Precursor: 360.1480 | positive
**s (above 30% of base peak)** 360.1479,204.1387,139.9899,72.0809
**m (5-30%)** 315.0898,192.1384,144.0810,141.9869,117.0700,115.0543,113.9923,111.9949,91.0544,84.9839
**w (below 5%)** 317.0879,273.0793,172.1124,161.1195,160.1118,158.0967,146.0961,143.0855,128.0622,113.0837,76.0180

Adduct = [M+H]+
Candidate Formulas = C12H22ClN9S (0.0 ppm), C19H22ClN3O2 (+1.9 ppm), C14H22FN5O3S (-5.6 ppm); 69 CHNOPSFCl formulas within 10 ppm
Formula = C19H22ClN3O2
Fragments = 315.0898 C17H16ClN2O2+, 204.1387 C13H18NO+, 192.1384 C12H18NO+, 139.9899 C6H3ClNO+, 117.0700 C9H9+, 111.9949 C5H3ClN+, 91.0544 C7H7+, 72.0809 C4H10N+
Diagnostic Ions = 91.0544 = benzyl/tropylium
Smiles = CCN1CCOC(CNC(=O)c2ccncc2Cl)C1c1ccccc1
Instrument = Bruker timsTOF Pro 2
Collision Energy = 20/40/60 eV combined
Ccs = 183.8
